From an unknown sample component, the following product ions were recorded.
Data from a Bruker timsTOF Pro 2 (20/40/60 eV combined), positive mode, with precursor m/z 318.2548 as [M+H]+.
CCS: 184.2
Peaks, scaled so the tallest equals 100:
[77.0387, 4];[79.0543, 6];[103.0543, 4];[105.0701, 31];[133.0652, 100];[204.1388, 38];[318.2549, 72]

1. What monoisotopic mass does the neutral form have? 317.2467
2. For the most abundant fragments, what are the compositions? 204.1388 C13H18NO+, 133.0652 C9H9O+, 105.0701 C8H9+, 79.0543 C6H7+, 77.0387 C6H5+
3. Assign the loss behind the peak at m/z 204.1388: C6H14N2
4. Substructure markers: 77.0387 = phenyl
5. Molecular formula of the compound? C19H31N3O
6. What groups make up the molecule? amide, tertiary amine, benzene ring, piperazine
7. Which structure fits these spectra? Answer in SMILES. CCN1CCN(CC(C)CNC(=O)c2ccc(C)c(C)c2)CC1
